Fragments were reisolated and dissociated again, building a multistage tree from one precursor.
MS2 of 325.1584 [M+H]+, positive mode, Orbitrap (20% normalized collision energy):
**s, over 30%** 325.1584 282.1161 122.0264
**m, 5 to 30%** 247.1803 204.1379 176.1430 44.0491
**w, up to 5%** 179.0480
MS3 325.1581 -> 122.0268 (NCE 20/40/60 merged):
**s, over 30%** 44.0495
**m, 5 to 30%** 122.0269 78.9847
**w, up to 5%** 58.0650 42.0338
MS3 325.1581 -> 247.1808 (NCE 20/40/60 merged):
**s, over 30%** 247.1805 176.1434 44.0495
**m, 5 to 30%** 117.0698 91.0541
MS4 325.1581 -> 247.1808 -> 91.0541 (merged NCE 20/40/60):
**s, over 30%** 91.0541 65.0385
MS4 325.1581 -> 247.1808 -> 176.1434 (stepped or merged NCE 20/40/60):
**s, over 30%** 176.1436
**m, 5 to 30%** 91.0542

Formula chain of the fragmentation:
C16H25N2O3S+ -(C13H17NO)-> C3H8NO2S+
C16H25N2O3S+ -(CH2O2S)-> C15H23N2O+ -(C8H16N2O)-> C7H7+
C16H25N2O3S+ -(CH2O2S)-> C15H23N2O+ -(C3H5NO)-> C12H18N+
Candidate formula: C16H24N2O3S
Structure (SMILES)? CN(CC(=O)N1CCCCC(c2ccccc2)C1)S(C)(=O)=O
